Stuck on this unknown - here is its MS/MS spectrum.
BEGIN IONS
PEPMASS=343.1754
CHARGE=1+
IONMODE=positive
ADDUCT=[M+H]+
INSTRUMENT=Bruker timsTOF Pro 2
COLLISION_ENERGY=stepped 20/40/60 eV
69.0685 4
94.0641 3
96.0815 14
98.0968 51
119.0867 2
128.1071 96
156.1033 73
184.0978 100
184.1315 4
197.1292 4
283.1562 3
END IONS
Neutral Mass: 342.1692
Precursor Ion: C18H23N4O3+
Formula: C18H22N4O3
Smiles: COC1CCCCN(CC(=O)Nc2c[nH]nc2-c2ccccc2)C1=O
